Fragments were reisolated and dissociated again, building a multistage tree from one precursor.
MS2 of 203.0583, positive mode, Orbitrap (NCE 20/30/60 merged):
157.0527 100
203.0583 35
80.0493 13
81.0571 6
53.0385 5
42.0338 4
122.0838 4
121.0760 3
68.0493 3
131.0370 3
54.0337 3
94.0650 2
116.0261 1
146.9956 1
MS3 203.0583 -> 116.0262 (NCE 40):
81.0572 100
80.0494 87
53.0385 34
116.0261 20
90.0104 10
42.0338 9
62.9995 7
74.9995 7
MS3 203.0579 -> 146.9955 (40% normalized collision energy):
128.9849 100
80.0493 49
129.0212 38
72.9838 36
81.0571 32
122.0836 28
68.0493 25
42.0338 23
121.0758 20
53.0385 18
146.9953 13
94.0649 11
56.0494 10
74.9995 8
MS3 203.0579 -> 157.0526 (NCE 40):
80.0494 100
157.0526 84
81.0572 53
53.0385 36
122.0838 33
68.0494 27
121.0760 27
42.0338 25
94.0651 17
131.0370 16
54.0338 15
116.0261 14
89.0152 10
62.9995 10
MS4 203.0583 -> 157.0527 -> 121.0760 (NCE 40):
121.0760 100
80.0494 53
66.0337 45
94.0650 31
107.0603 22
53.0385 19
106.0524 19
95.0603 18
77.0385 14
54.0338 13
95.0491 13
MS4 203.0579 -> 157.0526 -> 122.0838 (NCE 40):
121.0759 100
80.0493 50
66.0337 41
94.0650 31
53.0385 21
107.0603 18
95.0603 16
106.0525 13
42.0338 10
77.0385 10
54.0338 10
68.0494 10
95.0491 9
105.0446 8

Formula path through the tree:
C8H12ClN2O2+ -(C4H8)-> C4H4ClN2O2+
C8H12ClN2O2+ -(CH2O2)-> C7H10ClN2+ -(ClH)-> C7H9N2+
C8H12ClN2O2+ -(CH2O2)-> C7H10ClN2+ -(Cl)-> C7H10N2+
{"adduct": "[M+H]+", "formula": "C8H11ClN2O2", "smiles": "Cc1nn(C(C)C(=O)O)c(C)c1Cl", "name": "2-(4-chloro-3,5-dimethyl-1H-pyrazol-1-yl)propanoic acid"}
